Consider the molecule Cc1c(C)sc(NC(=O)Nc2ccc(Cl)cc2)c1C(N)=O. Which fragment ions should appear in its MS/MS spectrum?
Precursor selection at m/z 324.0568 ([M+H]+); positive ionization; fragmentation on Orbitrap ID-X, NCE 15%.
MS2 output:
mz 154.0321 abund 14 C7H8NOS+ | mz 171.0587 abund 4 C7H11N2OS+ | mz 197.0380 abund 12 C8H9N2O2S+ | mz 307.0306 abund 100 C14H12ClN2O2S+
